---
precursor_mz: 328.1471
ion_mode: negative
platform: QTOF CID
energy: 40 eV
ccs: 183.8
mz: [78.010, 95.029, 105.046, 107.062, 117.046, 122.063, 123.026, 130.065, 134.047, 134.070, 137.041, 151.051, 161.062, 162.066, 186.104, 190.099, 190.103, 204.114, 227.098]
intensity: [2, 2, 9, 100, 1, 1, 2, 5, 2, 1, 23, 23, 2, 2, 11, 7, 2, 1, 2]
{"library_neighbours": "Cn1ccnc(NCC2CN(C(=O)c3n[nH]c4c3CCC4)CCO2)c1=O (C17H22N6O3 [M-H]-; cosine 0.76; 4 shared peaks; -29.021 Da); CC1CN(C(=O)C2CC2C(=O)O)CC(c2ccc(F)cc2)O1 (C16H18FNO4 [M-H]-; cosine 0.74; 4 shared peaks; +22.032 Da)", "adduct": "[M-H]-", "candidate_formulas": "C18H20FN3O2 (+1.3 ppm), C13H23F4N3S (-1.5 ppm), C10H27N5O3S2 (-3.5 ppm), C14H26ClF2NO3 (-7.8 ppm); 39 CHNOPSFCl formulas within 10 ppm", "formula": "C18H20FN3O2", "fragments": "186.104 C11H12N3-; 151.051 C7H7N2O2-; 137.041 C8H6FO-", "smiles": "c1cc(F)ccc1C1CN(C(=O)c2n[nH]c3c2CCC3)CC(C)O1"}
